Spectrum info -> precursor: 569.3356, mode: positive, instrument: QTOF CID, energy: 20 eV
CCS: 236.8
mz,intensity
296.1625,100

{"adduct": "[2M+Na]+", "formula": "C17H23NO2"}
